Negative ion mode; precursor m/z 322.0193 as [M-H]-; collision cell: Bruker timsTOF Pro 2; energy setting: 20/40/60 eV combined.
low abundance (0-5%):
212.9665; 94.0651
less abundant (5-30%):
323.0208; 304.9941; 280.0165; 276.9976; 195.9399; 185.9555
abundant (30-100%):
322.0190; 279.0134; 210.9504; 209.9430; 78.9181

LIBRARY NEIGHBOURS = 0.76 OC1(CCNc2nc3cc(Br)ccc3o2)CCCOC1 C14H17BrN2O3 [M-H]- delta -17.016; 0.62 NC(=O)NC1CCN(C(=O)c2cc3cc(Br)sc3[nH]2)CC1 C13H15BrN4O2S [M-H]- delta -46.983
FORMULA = C13H14BrN3O2
FRAGMENTS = 304.9941 C13H10BrN2O2-, 279.0134 C12H12BrN2O-, 210.9504 C7H4BrN2O-, 209.9430 C7H3BrN2O-, 78.9181 Br-
SMILES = NC(=O)CC1(CNc2nc3cc(Br)ccc3o2)CC1
